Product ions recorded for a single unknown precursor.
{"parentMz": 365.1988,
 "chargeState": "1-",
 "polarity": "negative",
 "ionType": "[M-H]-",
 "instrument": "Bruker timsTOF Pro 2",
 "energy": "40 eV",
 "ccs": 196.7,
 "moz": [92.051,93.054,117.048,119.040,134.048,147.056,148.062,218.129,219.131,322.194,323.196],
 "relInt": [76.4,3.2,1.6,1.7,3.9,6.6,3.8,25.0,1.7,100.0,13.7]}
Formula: C21H26N4O2
Groups: amide; tertiary amine; urea; benzene ring; pyrrolidine
Smiles: NC(=O)Nc1ccc(C(=O)NCC2CCN(CCc3ccccc3)C2)cc1
